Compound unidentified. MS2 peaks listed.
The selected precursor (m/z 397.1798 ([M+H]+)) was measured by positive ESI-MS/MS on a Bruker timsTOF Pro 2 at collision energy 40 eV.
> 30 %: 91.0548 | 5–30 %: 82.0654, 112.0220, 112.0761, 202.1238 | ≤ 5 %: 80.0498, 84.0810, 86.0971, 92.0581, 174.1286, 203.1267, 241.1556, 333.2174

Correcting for [M+H]+, the parent compound comes out at 397.1798 - 1.0073 = 396.1725 Da.
formula_candidates=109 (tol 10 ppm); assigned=C19H28N2O5S; error=+1.6 ppm; rdbe=7
Observed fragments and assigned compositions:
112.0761 C6H10NO+, loss of C13H19NO4S
112.0220 C5H6NS+, loss of C14H23NO5
91.0548 C7H7+, loss of C12H22N2O5S; benzyl/tropylium
82.0654 C5H8N+, loss of C14H21NO5S
Structure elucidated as CCC(C)C(NC(=O)C1CCN(S(=O)(=O)Cc2ccccc2)CC1)C(=O)O; its formula is C19H28N2O5S.
